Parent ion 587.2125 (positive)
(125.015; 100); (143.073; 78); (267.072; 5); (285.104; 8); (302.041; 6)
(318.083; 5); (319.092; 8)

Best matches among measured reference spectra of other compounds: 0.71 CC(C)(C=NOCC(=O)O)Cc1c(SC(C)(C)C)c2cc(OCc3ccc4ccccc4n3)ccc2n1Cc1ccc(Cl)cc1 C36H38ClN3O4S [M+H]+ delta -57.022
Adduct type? [M+H]+
Exact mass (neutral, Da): 586.2057
Formula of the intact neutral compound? C34H35ClN2O3S
Assigned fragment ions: 143.073 C10H9N+, 125.015 C7H6Cl+
Chemical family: Organoheterocyclic compounds / Quinolines and derivatives
Best-matching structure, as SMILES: CC(C)(C)Sc1c(CC(C)(C)C(=O)O)n(Cc2ccc(Cl)cc2)c2ccc(OCc3ccc4ccccc4n3)cc12
Which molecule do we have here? Quiflapon
MS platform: Orbitrap ID-X
Collision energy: NCE 60%
